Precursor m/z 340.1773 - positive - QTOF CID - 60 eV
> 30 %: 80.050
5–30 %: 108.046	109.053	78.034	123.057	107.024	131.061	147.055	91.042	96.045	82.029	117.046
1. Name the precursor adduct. [M+H]+
2. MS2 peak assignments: 123.057 C6H7N2O+; 109.053 C4H5N4+; 108.046 C6H6NO+; 80.050 C5H6N+; 78.034 C5H4N+
3. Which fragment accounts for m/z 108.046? C6H6NO+
4. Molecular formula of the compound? C18H21N5O2
5. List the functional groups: aniline nitrogen; pyridine; pyrimidine
6. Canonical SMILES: Cc1noc2ncnc(NCc3ccnc(OC4CCCCC4)c3)c12
